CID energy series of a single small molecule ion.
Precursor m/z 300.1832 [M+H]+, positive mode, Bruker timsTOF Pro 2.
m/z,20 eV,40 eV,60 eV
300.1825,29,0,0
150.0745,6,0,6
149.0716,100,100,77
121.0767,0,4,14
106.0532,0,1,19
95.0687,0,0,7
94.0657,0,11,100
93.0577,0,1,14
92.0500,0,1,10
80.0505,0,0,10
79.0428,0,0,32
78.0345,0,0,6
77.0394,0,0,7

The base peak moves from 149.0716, C8H9N2O+, at the lowest energy to 94.0657, C6H8N+, at the highest.
Which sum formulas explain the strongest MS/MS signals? 149.0716 C8H9N2O+, 121.0767 C7H9N2+, 106.0532 C6H6N2+, 94.0657 C6H8N+, 93.0577 C6H7N+, 92.0500 C6H6N+, 80.0505 C5H6N+, 79.0428 C5H5N+. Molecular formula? C16H21N5O. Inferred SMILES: n1cc(C(=O)N2CCC(c3nccn3C)C2)ccc1N(C)C.
